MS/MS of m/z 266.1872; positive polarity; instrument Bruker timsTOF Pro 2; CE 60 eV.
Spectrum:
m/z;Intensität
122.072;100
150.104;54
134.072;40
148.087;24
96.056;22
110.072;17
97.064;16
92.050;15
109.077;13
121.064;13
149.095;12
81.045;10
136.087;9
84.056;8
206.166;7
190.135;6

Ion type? [M+H]+
Write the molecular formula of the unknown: C14H23N3O2
Candidate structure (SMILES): COC(=O)C1CCc2nnc(CC(C)(C)C)n2CC1
